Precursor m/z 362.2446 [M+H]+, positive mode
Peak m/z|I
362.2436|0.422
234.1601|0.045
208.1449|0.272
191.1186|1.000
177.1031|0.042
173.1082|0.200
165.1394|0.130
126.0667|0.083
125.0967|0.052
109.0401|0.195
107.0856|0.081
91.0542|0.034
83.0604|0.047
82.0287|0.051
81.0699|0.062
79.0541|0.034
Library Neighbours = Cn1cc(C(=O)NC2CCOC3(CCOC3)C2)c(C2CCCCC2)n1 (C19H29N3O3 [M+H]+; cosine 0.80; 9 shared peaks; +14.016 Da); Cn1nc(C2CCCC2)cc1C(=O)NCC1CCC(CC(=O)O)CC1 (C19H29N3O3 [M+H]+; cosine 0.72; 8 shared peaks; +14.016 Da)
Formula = C20H31N3O3
Precursor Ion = C20H32N3O3+
Fragments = 208.1449 C11H18N3O+, 191.1186 C11H15N2O+, 173.1082 C11H13N2+, 165.1394 C10H17N2+, 126.0667 C5H8N3O+, 109.0401 C5H5N2O+, 107.0856 C8H11+, 81.0699 C6H9+
Rdbe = 7
Smiles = Cn1cc(C(=O)NC2CCOC3(CCOCC3)C2)c(C2CCCCC2)n1
Name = 3-cyclohexyl-N-{1,9-dioxaspiro[5.5]undecan-4-yl}-1-methyl-1H-pyrazole-4-carboxamide
Instrument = Bruker timsTOF Pro 2
Collision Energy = 40 eV
Ccs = 203.1
